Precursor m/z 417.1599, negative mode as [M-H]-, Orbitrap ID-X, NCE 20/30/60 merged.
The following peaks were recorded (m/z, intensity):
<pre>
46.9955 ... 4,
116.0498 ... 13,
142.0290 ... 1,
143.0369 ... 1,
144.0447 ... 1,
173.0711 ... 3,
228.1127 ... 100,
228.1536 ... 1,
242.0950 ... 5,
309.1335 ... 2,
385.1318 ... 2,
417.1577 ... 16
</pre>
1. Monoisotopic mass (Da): 418.1675
2. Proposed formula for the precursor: C20H25N4O4S-
3. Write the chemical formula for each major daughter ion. 228.1127 C13H14N3O-; 116.0498 C8H6N-; 46.9955 CH3S-
4. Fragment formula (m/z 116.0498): C8H6N-
5. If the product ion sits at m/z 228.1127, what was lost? C7H11NO3S
6. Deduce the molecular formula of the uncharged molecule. C20H26N4O4S
7. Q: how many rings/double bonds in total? 10
8. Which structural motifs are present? ester; amide; methoxy; urea; thioether; benzene ring; indole
9. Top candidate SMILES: COC(=O)C(CCSC)NC(=O)N1CCN(C(=O)c2c[nH]c3ccccc23)CC1
